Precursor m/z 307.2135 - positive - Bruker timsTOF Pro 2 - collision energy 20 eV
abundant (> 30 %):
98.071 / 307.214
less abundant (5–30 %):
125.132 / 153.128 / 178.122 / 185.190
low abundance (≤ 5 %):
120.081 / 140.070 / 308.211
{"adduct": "[M+H]+", "neutral_mass": "306.2056", "precursor_ion": "C16H27N4O2+", "formula": "C16H26N4O2", "rdbe": "6", "name": "N-(1-methyl-1H-pyrazol-3-yl)-2-[(3,3,5-trimethylcyclohexyl)formamido]acetamide", "smiles": "CC1CC(C(=O)NCC(=O)Nc2ccn(C)n2)CC(C)(C)C1"}
